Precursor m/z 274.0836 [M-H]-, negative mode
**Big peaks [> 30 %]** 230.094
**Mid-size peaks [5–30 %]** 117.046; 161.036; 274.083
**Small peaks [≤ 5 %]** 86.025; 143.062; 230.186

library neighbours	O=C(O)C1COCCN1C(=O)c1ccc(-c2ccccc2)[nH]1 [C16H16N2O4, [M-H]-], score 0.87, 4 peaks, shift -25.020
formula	C13H13N3O4
fragments	230.094 C12H12N3O2-; 117.046 C7H5N2-
neutral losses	CO2 (carbon dioxide) to 230.094
rdbe	9
smiles	O=C(O)C1COCCN1C(=O)c1n[nH]c2ccccc12
instrument	Bruker timsTOF Pro 2
collision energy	20 eV
ccs	159.6
